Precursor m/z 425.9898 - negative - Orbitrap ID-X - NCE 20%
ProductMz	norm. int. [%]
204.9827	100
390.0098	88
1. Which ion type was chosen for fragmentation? [M+Cl]-
2. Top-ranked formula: C14H12ClF2N3O4S
3. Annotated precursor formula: C14H12Cl2F2N3O4S-
4. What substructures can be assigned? amide, sulfone, benzene ring, pyrimidine, aryl chloride
5. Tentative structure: c1(NC(=O)c2nc(S(=O)(=O)CC)ncc2Cl)ccc(OC(F)F)cc1
